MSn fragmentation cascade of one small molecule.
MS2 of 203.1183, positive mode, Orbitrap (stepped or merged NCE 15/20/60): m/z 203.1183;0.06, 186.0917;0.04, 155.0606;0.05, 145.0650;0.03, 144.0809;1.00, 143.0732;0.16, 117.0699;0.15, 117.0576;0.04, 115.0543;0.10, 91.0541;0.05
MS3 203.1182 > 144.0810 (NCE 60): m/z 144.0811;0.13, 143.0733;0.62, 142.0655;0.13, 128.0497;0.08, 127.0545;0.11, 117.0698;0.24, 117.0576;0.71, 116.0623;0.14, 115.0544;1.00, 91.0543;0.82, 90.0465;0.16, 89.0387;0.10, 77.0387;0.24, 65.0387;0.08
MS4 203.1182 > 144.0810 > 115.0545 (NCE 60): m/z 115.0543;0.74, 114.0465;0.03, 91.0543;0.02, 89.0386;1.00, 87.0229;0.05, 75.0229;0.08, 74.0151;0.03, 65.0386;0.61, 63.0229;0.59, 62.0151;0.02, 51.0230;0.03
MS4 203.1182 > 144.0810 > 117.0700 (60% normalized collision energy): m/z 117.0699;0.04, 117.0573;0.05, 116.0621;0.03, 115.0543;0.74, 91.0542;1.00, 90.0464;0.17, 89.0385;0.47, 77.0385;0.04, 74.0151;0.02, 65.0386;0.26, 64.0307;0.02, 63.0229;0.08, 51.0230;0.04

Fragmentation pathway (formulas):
C12H15N2O+ -(C2H5NO)-> C10H10N+ -(CH3N)-> C9H7+
C12H15N2O+ -(C2H5NO)-> C10H10N+ -(CHN)-> C9H9+
Which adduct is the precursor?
[M+H]+
What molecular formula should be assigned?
C12H14N2O
Predicted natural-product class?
Alkaloids / Tryptophan alkaloids / Simple indole alkaloids
Common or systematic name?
N-Acetyltryptamine
Which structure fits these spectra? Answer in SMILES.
c1[nH]c2ccccc2c1CCNC(C)=O
Which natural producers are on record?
Streptomyces xanthophaeus, Streptomyces djakartensis
